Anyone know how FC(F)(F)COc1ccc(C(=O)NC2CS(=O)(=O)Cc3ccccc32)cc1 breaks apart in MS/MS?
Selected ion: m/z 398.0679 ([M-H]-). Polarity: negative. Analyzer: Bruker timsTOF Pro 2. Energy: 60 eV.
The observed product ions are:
220.0794	56
220.0737	34
175.0364	25
160.0420	23
134.0371	43	C8H6O2-
115.0551	52	C9H7-
92.0253	100	C6H4O-
Collision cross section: 215.1
